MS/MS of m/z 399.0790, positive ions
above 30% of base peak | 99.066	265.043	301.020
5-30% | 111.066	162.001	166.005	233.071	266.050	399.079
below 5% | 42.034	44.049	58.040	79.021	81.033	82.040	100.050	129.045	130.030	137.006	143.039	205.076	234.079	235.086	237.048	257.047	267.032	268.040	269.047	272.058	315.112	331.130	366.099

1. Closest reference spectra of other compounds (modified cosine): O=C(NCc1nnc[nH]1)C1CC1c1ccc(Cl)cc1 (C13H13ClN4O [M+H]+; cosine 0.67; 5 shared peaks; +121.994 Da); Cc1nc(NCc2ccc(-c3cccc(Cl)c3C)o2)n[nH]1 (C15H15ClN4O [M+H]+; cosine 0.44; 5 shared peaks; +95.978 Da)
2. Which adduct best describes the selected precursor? [M+H]+
3. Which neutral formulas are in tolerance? C18H15ClN6OS (+0.2 ppm), C26H10F4 (-0.4 ppm), C17H17Cl2FN4O2 (+1.2 ppm), C23H12ClFN4 (-4.3 ppm), C12H11FN8O7 (-4.4 ppm); 117 CHNOPSFCl formulas within 5 ppm
4. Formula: C18H15ClN6OS
5. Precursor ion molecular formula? C18H16ClN6OS+
6. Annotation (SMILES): Cc1nnc(SCc2nc3ccccc3c(=O)n2-c2ccccc2Cl)n1N
7. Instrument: Orbitrap ID-X
8. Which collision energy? stepped or merged NCE 20/30/60
